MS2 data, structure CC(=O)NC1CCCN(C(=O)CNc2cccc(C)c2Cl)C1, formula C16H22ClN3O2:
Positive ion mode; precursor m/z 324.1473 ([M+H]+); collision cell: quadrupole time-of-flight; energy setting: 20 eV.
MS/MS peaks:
	143.119; 1.00
	324.148; 0.45
	154.043; 0.39
	84.081; 0.06
	224.048; 0.03
